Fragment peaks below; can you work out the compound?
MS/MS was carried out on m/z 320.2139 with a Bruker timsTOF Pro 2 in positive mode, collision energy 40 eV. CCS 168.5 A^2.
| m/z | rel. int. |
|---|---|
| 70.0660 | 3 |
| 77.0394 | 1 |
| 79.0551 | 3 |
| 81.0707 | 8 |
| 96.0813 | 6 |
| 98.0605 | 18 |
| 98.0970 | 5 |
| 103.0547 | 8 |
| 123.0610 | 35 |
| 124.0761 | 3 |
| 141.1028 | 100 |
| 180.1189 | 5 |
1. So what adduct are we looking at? [M+H]+
2. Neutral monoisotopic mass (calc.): 319.2060
3. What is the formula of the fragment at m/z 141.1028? C7H13N2O+
4. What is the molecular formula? C18H26FN3O
5. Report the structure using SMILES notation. C1CC1N(CCc1ccc(F)cc1)C(=O)NCCC1CCCN1
